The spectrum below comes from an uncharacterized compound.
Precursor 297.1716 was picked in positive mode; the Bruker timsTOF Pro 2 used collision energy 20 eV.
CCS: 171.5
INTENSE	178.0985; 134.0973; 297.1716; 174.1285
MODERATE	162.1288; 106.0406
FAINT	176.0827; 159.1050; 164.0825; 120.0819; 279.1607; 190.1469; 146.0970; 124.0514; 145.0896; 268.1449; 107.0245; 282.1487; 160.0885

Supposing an [M+H]+ ion, M works out to 297.1716 - 1.0073 = 296.1643 Da.
Of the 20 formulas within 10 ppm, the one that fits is C17H20N4O (+2.1 ppm, RDBE 10).
Fragment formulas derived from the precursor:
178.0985 C9H12N3O+, loss of C8H9N
174.1285 C12H16N+, loss of C5H5N3O
162.1288 C11H16N+, loss of C6H5N3O
134.0973 C9H12N+, loss of C8H9N3O
106.0406 C5H4N3+, loss of C12H17NO
Give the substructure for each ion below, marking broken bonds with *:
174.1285 *Cc1ccccc1N(C)CC(*)CC
162.1288 *c1ccccc1N(C)CC(*)CC
134.0973 *Cc1ccccc1N(C)C*
Note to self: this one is CCC1CN(C)c2ccccc2CN1C(=O)c1cnccn1, C17H20N4O.
